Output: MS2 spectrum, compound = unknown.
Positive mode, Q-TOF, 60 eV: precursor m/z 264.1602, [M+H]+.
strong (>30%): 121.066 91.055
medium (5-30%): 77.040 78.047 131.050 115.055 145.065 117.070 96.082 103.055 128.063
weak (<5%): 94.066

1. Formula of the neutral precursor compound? C15H21NO3
2. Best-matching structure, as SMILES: COc1ccc(CC2CCN(CC(=O)O)CC2)cc1
